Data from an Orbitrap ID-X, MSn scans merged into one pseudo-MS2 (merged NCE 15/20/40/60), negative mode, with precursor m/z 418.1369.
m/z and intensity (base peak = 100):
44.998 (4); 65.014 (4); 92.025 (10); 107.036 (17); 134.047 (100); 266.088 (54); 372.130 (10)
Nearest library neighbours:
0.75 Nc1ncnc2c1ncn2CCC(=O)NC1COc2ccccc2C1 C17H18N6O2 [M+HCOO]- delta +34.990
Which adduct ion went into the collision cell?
[M+HCOO]-
Neutral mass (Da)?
373.1386
Formula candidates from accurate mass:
C17H19N5O5 (+0.2 ppm), C11H28N5O3PS2 (+4.2 ppm), C12H20ClF4N7 (-4.8 ppm); 42 CHNOPSFCl formulas within 5 ppm
Neutral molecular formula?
C17H19N5O5
Peak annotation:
372.130 C17H18N5O5-; 266.088 C10H12N5O4-; 134.047 C5H4N5-
Diagnostic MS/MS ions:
134.047 = deprotonated adenine
What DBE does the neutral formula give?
11
Identified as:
N6-(4-Hydroxybenzyl)-adenosine
Report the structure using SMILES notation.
OCC1OC(n2cnc3c(NCc4ccc(O)cc4)ncnc32)C(O)C1O
